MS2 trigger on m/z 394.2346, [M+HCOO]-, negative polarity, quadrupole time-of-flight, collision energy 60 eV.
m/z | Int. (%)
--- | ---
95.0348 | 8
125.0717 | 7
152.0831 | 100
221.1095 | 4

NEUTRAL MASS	349.2365
CANDIDATE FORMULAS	C19H31N3O3 (-0.4 ppm), C12H31N9OS (-2.4 ppm), C17H36NO4P (-5.1 ppm), C17H30F3N3O (+6.6 ppm), C17H28FN7 (-7.5 ppm); 16 CHNOPSFCl formulas within 10 ppm
FORMULA	C19H31N3O3
FRAGMENTS	152.0831 C7H10N3O-; 125.0717 C6H9N2O-
SMILES	CCc1nn(C)c(OC)c1CNC(=O)C1CC(O)(C2CCCCC2)C1
